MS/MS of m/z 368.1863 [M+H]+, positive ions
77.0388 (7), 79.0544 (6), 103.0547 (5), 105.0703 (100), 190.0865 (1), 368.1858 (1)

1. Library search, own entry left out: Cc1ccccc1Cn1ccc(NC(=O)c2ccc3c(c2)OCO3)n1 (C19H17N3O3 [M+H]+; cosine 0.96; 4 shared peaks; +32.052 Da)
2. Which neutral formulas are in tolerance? C19H26FNO5 (-1.3 ppm), C22H25NO4 (+1.8 ppm), C13H30N5O3PS (-4.6 ppm), C13H24F3N7S (+6.6 ppm); 53 CHNOPSFCl formulas within 10 ppm
3. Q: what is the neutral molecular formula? C22H25NO4
4. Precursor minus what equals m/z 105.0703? C14H17NO4
5. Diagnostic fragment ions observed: 77.0388 = phenyl
6. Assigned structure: Cc1ccccc1COC(C)C(=O)N1CC(C(=O)O)C(c2ccccc2)C1
7. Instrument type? Bruker timsTOF Pro 2
8. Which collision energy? stepped 20/40/60 eV
9. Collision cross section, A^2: 184.4
